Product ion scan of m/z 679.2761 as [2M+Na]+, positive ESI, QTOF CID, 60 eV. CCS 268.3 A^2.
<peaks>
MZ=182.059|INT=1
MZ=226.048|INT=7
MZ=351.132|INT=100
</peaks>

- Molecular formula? C18H20N2O4
- Give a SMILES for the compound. Cc1nc(C(=O)OCC(=O)NC2CCCC2)c(-c2ccccc2)o1
